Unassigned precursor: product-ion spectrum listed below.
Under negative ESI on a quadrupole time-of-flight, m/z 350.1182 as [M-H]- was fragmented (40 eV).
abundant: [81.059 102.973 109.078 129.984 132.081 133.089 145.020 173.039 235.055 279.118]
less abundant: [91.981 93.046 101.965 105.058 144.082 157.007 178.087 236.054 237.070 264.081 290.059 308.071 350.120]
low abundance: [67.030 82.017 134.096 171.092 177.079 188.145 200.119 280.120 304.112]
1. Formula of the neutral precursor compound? C16H21N3O4S
2. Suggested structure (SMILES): S(=O)(=O)(c1cnn(C(C)C)c1)N(C)c1cccc(CCC(=O)O)c1
